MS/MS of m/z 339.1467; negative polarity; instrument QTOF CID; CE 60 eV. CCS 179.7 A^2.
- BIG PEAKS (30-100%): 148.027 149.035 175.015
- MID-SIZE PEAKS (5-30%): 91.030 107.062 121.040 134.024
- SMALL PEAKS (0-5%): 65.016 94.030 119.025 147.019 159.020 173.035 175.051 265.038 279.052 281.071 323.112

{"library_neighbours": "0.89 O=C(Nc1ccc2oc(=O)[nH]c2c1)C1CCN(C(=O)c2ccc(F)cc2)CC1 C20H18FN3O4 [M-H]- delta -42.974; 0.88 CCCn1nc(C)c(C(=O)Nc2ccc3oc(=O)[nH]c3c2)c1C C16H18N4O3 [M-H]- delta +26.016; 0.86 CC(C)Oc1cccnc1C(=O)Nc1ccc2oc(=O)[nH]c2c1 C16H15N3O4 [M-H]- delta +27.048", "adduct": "[M-H]-", "neutral_mass": "340.1535", "formula": "C18H20N4O3", "smiles": "C1CC1c1c(C(=O)Nc2ccc3oc(=O)[nH]c3c2)cnn1CC(C)C"}
